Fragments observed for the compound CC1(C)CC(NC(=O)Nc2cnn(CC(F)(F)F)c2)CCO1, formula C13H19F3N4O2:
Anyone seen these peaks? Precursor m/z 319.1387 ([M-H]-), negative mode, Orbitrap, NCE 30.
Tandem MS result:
faint: 67.0297 [C3H3N2-]	68.9955 [CF3-]	76.0190	117.0270	188.0281
moderate: 81.0330 [C3H3N3-]	94.0409 [C4H4N3-]	97.0206	124.0316 [C5H3FN3-]	319.1408
intense: 144.0379 [C5H4F2N3-]	164.0444 [C5H5F3N3-]
